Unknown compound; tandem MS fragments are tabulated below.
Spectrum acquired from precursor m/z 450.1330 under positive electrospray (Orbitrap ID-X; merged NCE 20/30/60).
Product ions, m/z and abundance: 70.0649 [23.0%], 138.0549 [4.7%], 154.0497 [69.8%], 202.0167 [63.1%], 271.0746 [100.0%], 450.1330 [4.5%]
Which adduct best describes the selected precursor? [M+H]+. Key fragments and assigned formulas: 271.0746 C11H15N2O4S+, 202.0167 C7H8NO4S+, 138.0549 C7H8NO2+, 70.0649 C4H8N+. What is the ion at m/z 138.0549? C7H8NO2+. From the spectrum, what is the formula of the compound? C20H23N3O7S. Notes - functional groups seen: ester, amide, methoxy, sulfonamide, benzene ring, pyrrolidine. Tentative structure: c1(C(=O)OC)cc(S(=O)(=O)N2CCCC2C(=O)Nc2ccc3c(c2)OCCO3)cn1C.
